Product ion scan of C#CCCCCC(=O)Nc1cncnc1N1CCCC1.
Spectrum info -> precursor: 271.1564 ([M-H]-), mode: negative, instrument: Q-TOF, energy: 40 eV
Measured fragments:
67.0321 4
94.0413 100
108.0451 17
108.0566 3
109.0517 30
119.0369 95
120.0455 2
132.0426 5
132.0542 2
133.0519 24
134.0607 2
135.0675 88
158.0721 3
161.0825 22
163.0988 74
203.0927 25
Ion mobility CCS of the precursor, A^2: 171.0
